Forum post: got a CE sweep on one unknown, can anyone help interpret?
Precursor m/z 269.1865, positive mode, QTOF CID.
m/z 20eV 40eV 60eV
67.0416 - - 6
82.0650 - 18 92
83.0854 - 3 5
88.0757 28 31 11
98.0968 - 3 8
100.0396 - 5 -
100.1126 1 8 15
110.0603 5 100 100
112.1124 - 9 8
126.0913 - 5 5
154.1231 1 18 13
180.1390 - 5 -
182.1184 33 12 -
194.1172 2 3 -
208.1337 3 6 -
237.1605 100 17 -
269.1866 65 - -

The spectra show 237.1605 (C13H21N2O2+) as the strongest signal at low energy, with 110.0603 (C6H8NO+) taking its place at high energy.
What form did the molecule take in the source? [M+H]+. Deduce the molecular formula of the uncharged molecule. C14H24N2O3. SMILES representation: C1CCC(C)CN1C(=O)C1CC(=O)N(CCOC)C1.
